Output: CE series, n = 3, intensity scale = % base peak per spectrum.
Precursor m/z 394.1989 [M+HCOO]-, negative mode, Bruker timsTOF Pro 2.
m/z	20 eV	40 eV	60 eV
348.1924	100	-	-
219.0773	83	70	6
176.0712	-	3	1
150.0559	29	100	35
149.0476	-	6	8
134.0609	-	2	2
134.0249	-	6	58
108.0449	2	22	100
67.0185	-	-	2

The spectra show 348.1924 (C18H26N3O4-) as the strongest signal at low energy, with 108.0449 (C6H6NO-) taking its place at high energy.
Q: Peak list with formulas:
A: 348.1924 C18H26N3O4-, 219.0773 C11H11N2O3-, 150.0559 C8H8NO2-, 134.0249 C7H4NO2-, 108.0449 C6H6NO-
Q: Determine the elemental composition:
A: C18H27N3O4
Q: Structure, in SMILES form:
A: CCOC1CCN(C(=O)NCCOc2cccc(NC(C)=O)c2)CC1
Q: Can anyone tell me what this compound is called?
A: N-[2-(3-acetamidophenoxy)ethyl]-4-ethoxypiperidine-1-carboxamide
